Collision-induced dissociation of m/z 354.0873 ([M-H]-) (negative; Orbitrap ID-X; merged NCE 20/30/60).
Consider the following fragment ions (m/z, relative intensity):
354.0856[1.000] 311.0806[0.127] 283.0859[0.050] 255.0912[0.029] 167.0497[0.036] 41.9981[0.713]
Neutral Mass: 355.0957
Formula: C21H13N3O3
Class: Diazanaphthalenes / Benzodiazines
Smiles: O=C1Nc2ccccc2-c2nc3ccccc3c(=O)n2-c2c(O)cccc21
Reported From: Malbranchea circinata
